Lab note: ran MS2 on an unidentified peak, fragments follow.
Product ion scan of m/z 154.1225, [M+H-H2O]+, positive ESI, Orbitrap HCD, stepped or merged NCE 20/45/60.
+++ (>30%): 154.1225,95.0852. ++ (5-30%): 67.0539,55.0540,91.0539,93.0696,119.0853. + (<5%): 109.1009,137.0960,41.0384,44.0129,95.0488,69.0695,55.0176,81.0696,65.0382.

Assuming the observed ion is [M+H-H2O]+, M is 154.1225 + 17.0033 = 171.1258 Da.
The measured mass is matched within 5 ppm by C9H17NO2 alone (-0.8 ppm, RDBE 2).
Main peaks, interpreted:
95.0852 C7H11+, loss of C2H5NO
93.0696 C7H9+, loss of C2H7NO
91.0539 C7H7+, loss of C2H9NO
67.0539 C5H7+, loss of C4H9NO
55.0540 C4H7+, loss of C5H9NO
Putative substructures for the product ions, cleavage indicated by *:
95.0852 *CC1CCCCC1*
93.0696 *CC1CCCCC1*
55.0540 *CCCC*
Record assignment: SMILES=NC1CCCCC1CCC(=O)O; formula=C9H17NO2
